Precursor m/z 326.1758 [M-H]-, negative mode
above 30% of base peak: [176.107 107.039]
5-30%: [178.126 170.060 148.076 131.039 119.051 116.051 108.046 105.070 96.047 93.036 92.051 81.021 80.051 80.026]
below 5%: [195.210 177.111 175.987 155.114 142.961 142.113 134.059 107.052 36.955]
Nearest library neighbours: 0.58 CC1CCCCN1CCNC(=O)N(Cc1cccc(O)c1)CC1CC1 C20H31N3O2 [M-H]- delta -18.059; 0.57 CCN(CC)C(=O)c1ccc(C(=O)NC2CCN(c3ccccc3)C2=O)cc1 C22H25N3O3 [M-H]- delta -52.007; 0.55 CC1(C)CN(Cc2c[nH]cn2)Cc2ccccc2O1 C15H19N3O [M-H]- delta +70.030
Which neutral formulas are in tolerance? C20H25NO3 (-1.1 ppm), C13H31ClN3O2P (-3.6 ppm), C12H30ClN5OS (-8.8 ppm); 29 CHNOPSFCl formulas within 10 ppm
Which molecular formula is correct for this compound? C20H25NO3
What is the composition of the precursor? C20H24NO3-
Total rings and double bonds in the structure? 9
Which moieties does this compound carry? carboxylic acid; tertiary amine; benzene ring; furan
In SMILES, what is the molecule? CC(c1ccccc1)C1CCCCCN1Cc1cc(C(=O)O)co1
Identify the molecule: 5-{[2-(1-phenylethyl)azepan-1-yl]methyl}furan-3-carboxylic acid
MS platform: Bruker timsTOF Pro 2
Collision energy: 60 eV
Collision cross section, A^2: 190.2
